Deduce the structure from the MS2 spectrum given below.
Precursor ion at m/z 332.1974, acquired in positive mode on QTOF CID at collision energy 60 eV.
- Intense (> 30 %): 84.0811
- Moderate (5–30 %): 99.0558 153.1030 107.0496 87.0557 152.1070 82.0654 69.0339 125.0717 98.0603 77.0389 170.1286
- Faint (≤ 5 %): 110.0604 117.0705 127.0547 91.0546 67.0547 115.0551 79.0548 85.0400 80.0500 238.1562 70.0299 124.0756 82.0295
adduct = [M+H]+
neutral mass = 331.1896
precursor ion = C18H26N3O3+
fragments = 153.1030 C8H13N2O+, 152.1070 C9H14NO+, 107.0496 C7H7O+, 99.0558 C4H7N2O+, 87.0557 C3H7N2O+, 84.0811 C5H10N+, 82.0654 C5H8N+, 69.0339 C4H5O+
diagnostic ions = 84.0811 = tetrahydropyridinium (piperidine type); 77.0389 = phenyl
formula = C18H25N3O3
rdbe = 8
groups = amide; urea; benzene ring; piperidine
smiles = O=C(CCCOc1ccccc1)N1CCCC(N2CCNC2=O)C1
